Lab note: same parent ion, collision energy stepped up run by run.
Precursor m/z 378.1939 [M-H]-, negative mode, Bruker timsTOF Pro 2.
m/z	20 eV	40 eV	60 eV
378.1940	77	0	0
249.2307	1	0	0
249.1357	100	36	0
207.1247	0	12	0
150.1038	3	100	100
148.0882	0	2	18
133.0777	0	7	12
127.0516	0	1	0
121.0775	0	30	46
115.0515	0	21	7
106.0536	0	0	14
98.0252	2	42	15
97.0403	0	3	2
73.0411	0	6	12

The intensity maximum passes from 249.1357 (C12H17N4O2-) at low energy to 150.1038 (C8H12N3-) at high energy.
Question: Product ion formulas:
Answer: 249.1357 C12H17N4O2-, 207.1247 C10H15N4O-, 150.1038 C8H12N3-, 148.0882 C8H10N3-, 133.0777 C8H9N2-, 121.0775 C7H9N2-, 115.0515 C4H7N2O2-, 106.0536 C6H6N2-
Question: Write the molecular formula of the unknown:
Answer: C21H25N5O2
Question: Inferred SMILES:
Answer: CC(=O)NC(Cc1c[nH]c2ccccc12)C(=O)N1CCC(c2ccn[nH]2)CC1
